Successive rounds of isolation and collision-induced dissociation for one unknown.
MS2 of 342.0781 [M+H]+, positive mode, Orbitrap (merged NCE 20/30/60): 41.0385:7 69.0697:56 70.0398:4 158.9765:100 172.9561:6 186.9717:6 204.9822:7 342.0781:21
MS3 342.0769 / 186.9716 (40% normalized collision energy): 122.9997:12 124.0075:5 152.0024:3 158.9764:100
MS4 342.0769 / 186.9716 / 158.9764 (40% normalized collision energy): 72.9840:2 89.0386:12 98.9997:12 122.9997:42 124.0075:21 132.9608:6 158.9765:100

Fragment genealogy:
C15H18Cl2N3O2+, minus C7H13N3O gives C8H5Cl2O+, minus CO gives C7H5Cl2+
1. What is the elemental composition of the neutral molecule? C15H17Cl2N3O2
2. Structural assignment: CCCC1COC(Cn2cncn2)(c2ccc(Cl)cc2Cl)O1
3. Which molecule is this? Propiconazole
